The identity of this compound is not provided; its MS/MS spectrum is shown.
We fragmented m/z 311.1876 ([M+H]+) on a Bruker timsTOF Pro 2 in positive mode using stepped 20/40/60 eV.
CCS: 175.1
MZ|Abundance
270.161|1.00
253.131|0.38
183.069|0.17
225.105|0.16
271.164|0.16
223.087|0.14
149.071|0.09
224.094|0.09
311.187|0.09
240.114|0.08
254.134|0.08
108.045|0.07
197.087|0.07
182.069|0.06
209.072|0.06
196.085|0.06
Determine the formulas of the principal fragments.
270.161 C16H20N3O+, 240.114 C14H14N3O+, 225.105 C14H13N2O+, 224.094 C14H12N2O+, 223.087 C14H11N2O+, 209.072 C13H9N2O+, 149.071 C8H9N2O+
Which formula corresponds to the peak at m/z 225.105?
C14H13N2O+
Losses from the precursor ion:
C2H3N (acetonitrile) to 270.161
Q: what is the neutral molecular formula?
C18H22N4O
rdbe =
10
Groups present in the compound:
amide, aniline nitrogen, benzene ring, pyrimidine
Suggested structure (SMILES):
CCc1nc(C)ncc1C(=O)N1CCN(CC)c2ccccc21
